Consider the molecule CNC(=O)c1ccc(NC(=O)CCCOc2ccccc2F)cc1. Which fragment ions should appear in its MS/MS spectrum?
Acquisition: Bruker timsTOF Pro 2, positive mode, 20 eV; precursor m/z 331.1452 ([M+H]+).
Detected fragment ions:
219.1135 Th, 100 | 331.1462 Th, 69 | 151.0871 Th, 18 | 300.1036 Th, 6 | 177.0664 Th, 6 | 120.0452 Th, 5 | 162.0919 Th, 3
CCS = 183.8
